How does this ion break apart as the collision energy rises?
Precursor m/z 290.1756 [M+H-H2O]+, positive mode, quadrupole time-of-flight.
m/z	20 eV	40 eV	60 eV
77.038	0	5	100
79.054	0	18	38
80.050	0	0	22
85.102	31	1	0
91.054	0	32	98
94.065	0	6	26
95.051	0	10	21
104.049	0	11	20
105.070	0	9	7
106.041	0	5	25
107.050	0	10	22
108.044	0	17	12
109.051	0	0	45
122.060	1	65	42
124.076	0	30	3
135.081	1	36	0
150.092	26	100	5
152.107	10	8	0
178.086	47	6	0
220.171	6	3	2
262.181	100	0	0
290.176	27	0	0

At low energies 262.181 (C16H24NO2+) dominates the spectrum; 77.038 (C6H5+) does so at high energies.
- Main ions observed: 262.181 C16H24NO2+, 178.086 C10H12NO2+, 150.092 C9H12NO+, 135.081 C9H11O+, 124.076 C7H10NO+, 122.060 C7H8NO+, 109.051 C6H7NO+, 108.044 C6H6NO+
- Which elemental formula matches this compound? C17H25NO4
- Assigned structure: CCOc1cc(NC(=O)CC(CC)(CC)C(=O)O)ccc1C
